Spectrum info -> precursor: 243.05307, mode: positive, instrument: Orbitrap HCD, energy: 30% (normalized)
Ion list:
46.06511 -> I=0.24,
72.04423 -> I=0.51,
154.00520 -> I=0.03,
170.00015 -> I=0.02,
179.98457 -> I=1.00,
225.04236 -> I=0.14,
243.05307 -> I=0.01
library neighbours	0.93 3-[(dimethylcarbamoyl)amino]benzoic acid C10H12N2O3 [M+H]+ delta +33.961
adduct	[M+H]+
candidate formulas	C10H11ClN2O3 (-0.1 ppm), C8H13ClF2N2S (+0.8 ppm), C6H9F3N4OS (+3.6 ppm), C7H12ClFN2O4 (-4.8 ppm); 12 CHNOPSFCl formulas within 5 ppm
formula	C10H11ClN2O3
fragments	179.98457 C8H3ClNO2+, 72.04423 C3H6NO+, 46.06511 C2H8N+
smiles	CN(C)C(=O)Nc1ccc(Cl)c(C(=O)O)c1
name	2-chloro-5-[(dimethylcarbamoyl)amino]benzoic acid
